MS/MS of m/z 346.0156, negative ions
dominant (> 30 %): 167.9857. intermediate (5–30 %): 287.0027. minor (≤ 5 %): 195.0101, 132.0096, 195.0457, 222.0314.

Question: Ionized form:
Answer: [M-H]-
Question: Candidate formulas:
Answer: C11H7F6NO5 (+0.1 ppm), C13H14ClNO6S (-0.5 ppm), C9H11Cl2N9S (-1.8 ppm), C14H12F3NO2S2 (-9.4 ppm); 121 CHNOPSFCl formulas within 10 ppm
Question: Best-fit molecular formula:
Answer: C13H14ClNO6S
Question: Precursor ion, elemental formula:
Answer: C13H13ClNO6S-
Question: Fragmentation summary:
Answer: 287.0027 C11H10ClNO4S-, 167.9857 C7H3ClNO2-
Question: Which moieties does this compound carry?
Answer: carboxylic acid, amide, sulfone, benzene ring, aryl chloride
Question: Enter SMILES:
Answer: O=C(O)COc1ccc(NC(=O)C2CCS(=O)(=O)C2)cc1Cl
Question: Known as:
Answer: 2-[2-chloro-4-(1,1-dioxo-1lambda6-thiolane-3-amido)phenoxy]acetic acid
Question: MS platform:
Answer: Bruker timsTOF Pro 2
Question: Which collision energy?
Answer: 40 eV
Question: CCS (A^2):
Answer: 189.2
